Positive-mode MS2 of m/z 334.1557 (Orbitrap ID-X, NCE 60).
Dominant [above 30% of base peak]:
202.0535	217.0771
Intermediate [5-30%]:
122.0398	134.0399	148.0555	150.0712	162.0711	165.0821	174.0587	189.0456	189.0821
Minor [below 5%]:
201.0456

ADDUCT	[M+H]+
CANDIDATE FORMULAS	C14H24ClF4NO (+0.5 ppm), C15H22F3N3S (-0.7 ppm), C17H20FN3O3 (-1.3 ppm), C12H20F5N3O2 (+2.6 ppm); 25 CHNOPSFCl formulas within 5 ppm
FORMULA	C17H20FN3O3
FRAGMENTS	217.0771 C12H10FN2O+, 202.0535 C11H7FN2O+, 189.0821 C11H10FN2+, 189.0456 C10H6FN2O+, 174.0587 C10H7FN2+
SMILES	CCc1c(C(=O)NCC(C)CC(=O)O)cnn1-c1ccc(F)cc1
